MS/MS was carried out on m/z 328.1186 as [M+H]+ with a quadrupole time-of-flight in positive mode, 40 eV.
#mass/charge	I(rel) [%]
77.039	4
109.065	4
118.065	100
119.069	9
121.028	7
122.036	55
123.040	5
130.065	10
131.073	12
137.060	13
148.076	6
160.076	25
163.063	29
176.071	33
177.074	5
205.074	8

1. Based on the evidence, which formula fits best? C18H17NO5
2. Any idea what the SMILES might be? COc1ccccc1OCC(=O)N1CC(C(=O)O)c2ccccc21
